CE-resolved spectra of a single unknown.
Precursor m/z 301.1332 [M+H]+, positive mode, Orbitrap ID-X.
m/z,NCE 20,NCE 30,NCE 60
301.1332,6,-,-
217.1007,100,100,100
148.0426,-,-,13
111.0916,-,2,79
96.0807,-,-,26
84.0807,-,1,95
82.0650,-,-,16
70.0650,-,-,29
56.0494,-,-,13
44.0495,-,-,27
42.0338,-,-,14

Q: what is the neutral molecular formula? C12H20N4O3S
Top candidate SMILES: O=S(=O)(NC1CCCN(Cc2nnc(C)o2)C1)C1CC1
